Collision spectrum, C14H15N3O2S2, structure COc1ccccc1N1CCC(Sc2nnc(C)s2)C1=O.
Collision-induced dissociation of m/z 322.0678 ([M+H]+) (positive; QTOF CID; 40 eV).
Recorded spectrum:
abundant [> 30 %]: 136.076 [C8H10NO+]
less abundant [5–30 %]: 222.059 [C11H12NO2S+],188.071 [C11H10NO2+],160.076 [C10H10NO+],121.053 [C7H7NO+],120.045 [C7H6NO+]
low abundance [≤ 5 %]: 162.092 [C10H12NO+],134.060 [C8H8NO+],123.069 [C7H9NO+],101.018 [C3H5N2S+]
Collision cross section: 170.3
